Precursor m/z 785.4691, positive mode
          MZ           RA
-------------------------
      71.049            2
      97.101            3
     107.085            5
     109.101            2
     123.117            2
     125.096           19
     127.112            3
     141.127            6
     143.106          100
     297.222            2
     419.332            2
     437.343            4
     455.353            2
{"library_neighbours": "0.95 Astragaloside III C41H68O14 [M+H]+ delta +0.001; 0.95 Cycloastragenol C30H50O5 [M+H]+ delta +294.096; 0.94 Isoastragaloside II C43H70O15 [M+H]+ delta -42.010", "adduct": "[M+H]+", "formula": "C41H68O14", "fragments": "143.106 C8H15O2+; 141.127 C9H17O+; 125.096 C8H13O+", "class": "Lipids and lipid-like molecules > Steroids and steroid derivatives > Steroidal glycosides", "name": "Astragaloside IV", "smiles": "CC(C)(O)C1CCC(C)(C2C(O)CC3(C)C4CC(OC5OC(CO)C(O)C(O)C5O)C5C(C)(C)C(OC6OCC(O)C(O)C6O)CCC56CC46CCC23C)O1", "reported_from": "Astragalus mongholicus, Astragalus membranaceus and others", "instrument": "Orbitrap ID-X", "collision_energy": "20% (normalized)"}
